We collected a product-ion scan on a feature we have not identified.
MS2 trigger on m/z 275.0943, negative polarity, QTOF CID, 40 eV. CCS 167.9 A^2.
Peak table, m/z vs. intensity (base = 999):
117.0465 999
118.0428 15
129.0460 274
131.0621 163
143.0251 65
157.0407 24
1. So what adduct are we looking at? [M-H]-
2. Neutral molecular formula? C16H12N4O
3. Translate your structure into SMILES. [nH]1cc(CC(=O)Nc2cccc(C#N)c2)c2cccnc12
